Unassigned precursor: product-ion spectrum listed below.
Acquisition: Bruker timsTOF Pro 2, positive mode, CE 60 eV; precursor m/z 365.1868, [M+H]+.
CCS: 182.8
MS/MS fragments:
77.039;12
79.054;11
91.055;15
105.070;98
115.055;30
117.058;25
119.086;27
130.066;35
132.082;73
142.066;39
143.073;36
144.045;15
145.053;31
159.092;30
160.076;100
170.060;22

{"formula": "C22H24N2O3", "smiles": "COC(=O)C(Cc1c[nH]c2ccccc12)NC(=O)CCc1ccc(C)cc1"}
